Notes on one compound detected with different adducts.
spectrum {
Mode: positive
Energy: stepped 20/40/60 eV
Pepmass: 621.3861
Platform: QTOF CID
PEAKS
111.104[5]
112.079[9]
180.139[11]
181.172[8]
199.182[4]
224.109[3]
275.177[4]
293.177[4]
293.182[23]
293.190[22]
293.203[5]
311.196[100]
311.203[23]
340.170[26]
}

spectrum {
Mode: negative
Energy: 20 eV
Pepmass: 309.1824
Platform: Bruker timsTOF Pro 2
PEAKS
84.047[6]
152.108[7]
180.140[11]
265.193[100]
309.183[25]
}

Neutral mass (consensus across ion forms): 310.1894 from 621.3861 as [2M+H]+; 310.1897 from 309.1824 as [M-H]-
- Anyone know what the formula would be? C16H26N2O4
- Formula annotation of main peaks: from the [M-H]- precursor, 265.193 C15H25N2O2-, 180.140 C11H18NO-, 152.108 C9H14NO-, 84.047 C4H6NO-
- Which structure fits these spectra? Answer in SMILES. CC(C)C(C)NC(=O)C1CCN(C(=O)C2(C(=O)O)CC2)CC1
- Proper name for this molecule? 1-{4-[(3-methylbutan-2-yl)carbamoyl]piperidine-1-carbonyl}cyclopropane-1-carboxylic acid
